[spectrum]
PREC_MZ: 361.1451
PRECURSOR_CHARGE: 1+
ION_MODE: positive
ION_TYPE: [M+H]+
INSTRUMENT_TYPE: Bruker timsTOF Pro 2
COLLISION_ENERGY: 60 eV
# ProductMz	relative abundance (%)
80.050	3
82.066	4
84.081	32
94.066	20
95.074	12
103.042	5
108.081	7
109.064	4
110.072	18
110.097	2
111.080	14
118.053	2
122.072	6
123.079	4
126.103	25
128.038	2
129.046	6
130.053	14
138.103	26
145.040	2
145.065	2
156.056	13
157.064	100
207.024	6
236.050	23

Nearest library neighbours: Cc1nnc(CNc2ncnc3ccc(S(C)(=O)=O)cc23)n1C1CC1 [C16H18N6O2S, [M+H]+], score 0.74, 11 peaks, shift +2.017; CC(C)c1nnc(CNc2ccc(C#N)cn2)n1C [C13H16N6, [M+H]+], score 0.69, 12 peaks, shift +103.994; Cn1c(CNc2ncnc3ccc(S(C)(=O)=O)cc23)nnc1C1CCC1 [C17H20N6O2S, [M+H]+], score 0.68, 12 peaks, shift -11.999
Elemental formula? C16H20N6O2S
Annotate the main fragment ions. 236.050 C10H10N3O2S+; 156.056 C9H6N3+; 138.103 C7H12N3+; 130.053 C8H6N2+; 129.046 C8H5N2+; 126.103 C6H12N3+; 122.072 C6H8N3+; 110.072 C5H8N3+
Groups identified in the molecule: sulfone; benzene ring; pyrimidine
Annotation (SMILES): CC(C)c1nnc(CNc2ncnc3ccc(S(C)(=O)=O)cc23)n1C
Name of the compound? 6-methanesulfonyl-N-{[4-methyl-5-(propan-2-yl)-4H-1,2,4-triazol-3-yl]methyl}quinazolin-4-amine
